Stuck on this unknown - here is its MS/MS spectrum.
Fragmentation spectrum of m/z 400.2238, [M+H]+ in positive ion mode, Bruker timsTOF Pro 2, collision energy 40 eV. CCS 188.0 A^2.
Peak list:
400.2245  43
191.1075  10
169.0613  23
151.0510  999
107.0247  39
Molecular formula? C22H29N3O4. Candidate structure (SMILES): COc1ccc(CCC2CCCCN2C(=O)c2cn3c(n2)COCC3)cc1OC.
